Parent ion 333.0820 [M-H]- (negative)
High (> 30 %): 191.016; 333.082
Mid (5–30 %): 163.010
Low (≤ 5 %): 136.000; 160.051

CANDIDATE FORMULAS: C18H14N4OS (+1.3 ppm), C17H18O5S (+5.3 ppm), C11H23FO6S2 (-8.2 ppm); 91 CHNOPSFCl formulas within 10 ppm
FORMULA: C18H14N4OS
FRAGMENTS: 191.016 C8H5N3OS-
RDBE: 14
SMILES: Oc1ccccc1-c1nnc(SCc2ccc3ncccc3c2)[nH]1
NAME: 2-(5-{[(quinolin-6-yl)methyl]sulfanyl}-4H-1,2,4-triazol-3-yl)phenol
INSTRUMENT: Bruker timsTOF Pro 2
COLLISION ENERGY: 20 eV
CCS: 178.8
